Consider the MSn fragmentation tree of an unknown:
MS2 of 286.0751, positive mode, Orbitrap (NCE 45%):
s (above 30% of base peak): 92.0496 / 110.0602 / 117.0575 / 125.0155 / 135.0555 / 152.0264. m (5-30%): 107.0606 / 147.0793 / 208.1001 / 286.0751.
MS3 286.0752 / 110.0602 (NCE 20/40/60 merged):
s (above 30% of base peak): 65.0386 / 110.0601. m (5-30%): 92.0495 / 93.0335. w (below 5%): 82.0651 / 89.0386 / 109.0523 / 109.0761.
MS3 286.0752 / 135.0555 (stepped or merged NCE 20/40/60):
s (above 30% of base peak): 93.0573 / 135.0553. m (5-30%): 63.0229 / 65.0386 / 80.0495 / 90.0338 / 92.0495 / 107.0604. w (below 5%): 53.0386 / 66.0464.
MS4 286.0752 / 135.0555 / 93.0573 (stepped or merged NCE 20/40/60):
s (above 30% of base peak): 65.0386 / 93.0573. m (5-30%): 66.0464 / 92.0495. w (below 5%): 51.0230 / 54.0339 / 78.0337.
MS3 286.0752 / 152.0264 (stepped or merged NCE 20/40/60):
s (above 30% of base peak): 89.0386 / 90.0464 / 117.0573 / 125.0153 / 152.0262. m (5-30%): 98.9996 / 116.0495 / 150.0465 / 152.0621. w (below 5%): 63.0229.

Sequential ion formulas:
C15H13ClN3O+, minus C7H6N2O gives C8H7ClN+
adduct: [M+H]+
formula: C15H12ClN3O
name: SIRT7 inhibitor 97491
smiles: Nc1cccc(Nc2ncc(-c3ccc(Cl)cc3)o2)c1
